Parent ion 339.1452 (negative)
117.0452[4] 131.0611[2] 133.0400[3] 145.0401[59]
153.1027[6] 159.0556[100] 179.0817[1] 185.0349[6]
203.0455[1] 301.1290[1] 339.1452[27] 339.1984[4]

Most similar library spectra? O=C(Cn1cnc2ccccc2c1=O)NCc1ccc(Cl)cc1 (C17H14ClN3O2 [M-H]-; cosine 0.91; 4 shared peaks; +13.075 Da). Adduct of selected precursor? [M-H]-. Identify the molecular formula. C18H20N4O3. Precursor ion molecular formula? C18H19N4O3-. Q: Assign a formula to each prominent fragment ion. 185.0349 C10H5N2O2-; 159.0556 C9H7N2O-; 153.1027 C8H13N2O-; 145.0401 C8H5N2O-; 133.0400 C7H5N2O-; 117.0452 C7H5N2-. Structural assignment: O=C(NC1CC1)C1CCCN1C(=O)Cn1c(=O)cnc2ccccc21. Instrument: Orbitrap ID-X. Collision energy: NCE 15.
